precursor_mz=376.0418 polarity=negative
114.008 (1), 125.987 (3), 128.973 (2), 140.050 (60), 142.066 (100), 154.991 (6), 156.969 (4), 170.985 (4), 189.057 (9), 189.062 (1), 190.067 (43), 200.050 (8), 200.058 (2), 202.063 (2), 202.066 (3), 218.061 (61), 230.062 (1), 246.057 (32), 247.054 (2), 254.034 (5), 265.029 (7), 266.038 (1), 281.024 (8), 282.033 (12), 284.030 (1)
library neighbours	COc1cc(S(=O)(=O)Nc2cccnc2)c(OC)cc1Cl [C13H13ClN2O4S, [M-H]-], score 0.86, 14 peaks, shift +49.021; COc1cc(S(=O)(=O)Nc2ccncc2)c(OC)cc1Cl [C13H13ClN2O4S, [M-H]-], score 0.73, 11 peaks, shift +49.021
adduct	[M-H]-
neutral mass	377.0489
candidate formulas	C18H16ClNO4S (+0.6 ppm), C13H13F2N3O6S (-0.6 ppm), C8H16F4NO9P (-2.1 ppm), C13H8FN7O6 (-7.8 ppm), C11H17ClFNO10 (-9.1 ppm); 156 CHNOPSFCl formulas within 10 ppm
formula	C18H16ClNO4S
precursor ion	C18H15ClNO4S-
smiles	COc1cc(S(=O)(=O)Nc2cccc3ccccc23)c(OC)cc1Cl
instrument	Bruker timsTOF Pro 2
collision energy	60 eV
ccs	182.2
